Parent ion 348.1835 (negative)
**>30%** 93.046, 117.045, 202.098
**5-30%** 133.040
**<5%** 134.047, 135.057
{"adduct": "[M-H]-", "formula": "C20H23N5O", "precursor_ion": "C20H22N5O-", "fragments": "202.098 C11H12N3O-; 133.040 C7H5N2O-; 117.045 C7H5N2-; 93.046 C5H5N2-", "rdbe": "12", "smiles": "CCn1c(C2CCCN2CC(=O)Nc2cccnc2)nc2ccccc21", "instrument": "Bruker timsTOF Pro 2", "collision_energy": "40 eV", "ccs": "189.0"}
